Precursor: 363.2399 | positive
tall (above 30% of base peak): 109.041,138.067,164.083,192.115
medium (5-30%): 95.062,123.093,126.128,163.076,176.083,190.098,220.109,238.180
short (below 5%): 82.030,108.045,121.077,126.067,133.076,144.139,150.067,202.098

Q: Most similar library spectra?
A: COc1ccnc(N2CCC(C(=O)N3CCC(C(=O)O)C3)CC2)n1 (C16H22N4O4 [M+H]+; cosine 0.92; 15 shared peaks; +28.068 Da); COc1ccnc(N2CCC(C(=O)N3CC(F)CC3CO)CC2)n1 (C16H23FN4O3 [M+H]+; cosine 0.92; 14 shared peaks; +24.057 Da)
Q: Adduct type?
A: [M+H]+
Q: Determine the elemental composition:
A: C19H30N4O3
Q: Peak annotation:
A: 192.115 C10H14N3O+, 190.098 C10H12N3O+, 164.083 C8H10N3O+, 138.067 C6H8N3O+, 109.041 C5H5N2O+
Q: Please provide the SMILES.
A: CCCC1(CO)CCN(C(=O)C2CCN(c3nccc(OC)n3)CC2)C1
Q: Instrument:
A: Bruker timsTOF Pro 2
Q: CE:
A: 60 eV
Q: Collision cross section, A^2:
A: 189.9
